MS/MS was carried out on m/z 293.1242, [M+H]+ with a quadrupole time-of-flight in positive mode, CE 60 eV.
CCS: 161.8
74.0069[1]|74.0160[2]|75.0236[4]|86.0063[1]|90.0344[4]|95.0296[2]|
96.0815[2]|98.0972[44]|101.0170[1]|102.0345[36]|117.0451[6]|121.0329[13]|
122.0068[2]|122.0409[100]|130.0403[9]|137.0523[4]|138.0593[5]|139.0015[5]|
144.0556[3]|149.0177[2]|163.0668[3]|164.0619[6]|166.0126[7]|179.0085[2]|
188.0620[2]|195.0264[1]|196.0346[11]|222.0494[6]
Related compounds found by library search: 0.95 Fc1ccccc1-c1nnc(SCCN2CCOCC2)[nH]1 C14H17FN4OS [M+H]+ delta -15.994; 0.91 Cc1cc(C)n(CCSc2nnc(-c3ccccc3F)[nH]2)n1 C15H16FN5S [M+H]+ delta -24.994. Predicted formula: C14H17FN4S. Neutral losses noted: C4H9N (pyrrolidine) to 222.0494. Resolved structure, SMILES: Fc1ccccc1-c1nnc(SCCN2CCCC2)[nH]1. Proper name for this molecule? 3-(2-fluorophenyl)-5-{[2-(pyrrolidin-1-yl)ethyl]sulfanyl}-4H-1,2,4-triazole.
